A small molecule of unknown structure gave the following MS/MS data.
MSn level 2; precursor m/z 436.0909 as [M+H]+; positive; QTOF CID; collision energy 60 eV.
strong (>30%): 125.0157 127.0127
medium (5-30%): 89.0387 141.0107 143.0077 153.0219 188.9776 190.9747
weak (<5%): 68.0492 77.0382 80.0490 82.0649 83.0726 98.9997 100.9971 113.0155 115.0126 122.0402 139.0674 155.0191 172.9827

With [M+H]+ as the ion type, we get M = 436.0909 - 1.0073 = 435.0836.
Mass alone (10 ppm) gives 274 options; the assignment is C20H19ClFN3O3S, error +3.8 ppm, RDBE 12.
Annotated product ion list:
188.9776 C7H6ClO2S+, loss of C13H14FN3O
125.0157 C7H6Cl+, loss of C13H14FN3O3S; chlorobenzyl
89.0387 C7H5+, loss of C13H15ClFN3O3S
82.0649 C5H8N+, loss of C15H12ClFN2O3S
Fragments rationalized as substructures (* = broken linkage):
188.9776 *S(=O)(=O)c1ccc(C)cc1Cl
125.0157 *c1ccc(C)cc1Cl
89.0387 *c1ccc(C)cc1*
82.0649 *C1CCCN(*)C1
The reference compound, c1(C2CCCN(S(=O)(=O)c3ccc(C)cc3Cl)C2)nc(-c2ccc(F)cc2)no1, has the formula C20H19ClFN3O3S.
This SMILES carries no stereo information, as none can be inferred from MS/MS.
